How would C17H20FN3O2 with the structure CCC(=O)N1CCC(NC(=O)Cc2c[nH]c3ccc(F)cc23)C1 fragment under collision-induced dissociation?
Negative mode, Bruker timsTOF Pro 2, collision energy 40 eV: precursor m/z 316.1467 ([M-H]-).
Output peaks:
- high (>30%): 148.0565 [C9H7FN-], 146.0412 [C9H5FN-], 126.0353 [C9H4N-]
- mid (5-30%): 316.1499 [C17H19FN3O2-]
- low (<5%): 141.1031 [C7H13N2O-], 139.0882 [C7H11N2O-], 134.0415 [C8H5FN-], 113.0739 [C5H9N2O-], 86.0611 [C4H8NO-]
Collision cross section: 175.2
